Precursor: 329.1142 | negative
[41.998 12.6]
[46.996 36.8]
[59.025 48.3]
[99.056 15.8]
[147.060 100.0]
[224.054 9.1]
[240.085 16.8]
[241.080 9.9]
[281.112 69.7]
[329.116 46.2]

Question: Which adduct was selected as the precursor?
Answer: [M-H]-
Question: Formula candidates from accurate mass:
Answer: C17H18N2O5 (-0.3 ppm), C15H20F2N2O2S (+0.4 ppm), C16H24FO2PS (-1.2 ppm), C12H27ClN2O2S2 (+3.7 ppm), C18H14N6O (-4.3 ppm); 29 CHNOPSFCl formulas within 5 ppm
Question: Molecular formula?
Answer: C15H20F2N2O2S
Question: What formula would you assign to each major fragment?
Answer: 281.112 C14H18FN2OS-; 147.060 C5H11N2OS-; 59.025 CH3N2O-
Question: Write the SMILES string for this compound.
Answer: CSCC(C)NC(=O)NC1CCOC1c1ccc(F)c(F)c1
Question: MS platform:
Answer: Orbitrap ID-X
Question: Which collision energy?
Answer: 15% (normalized)
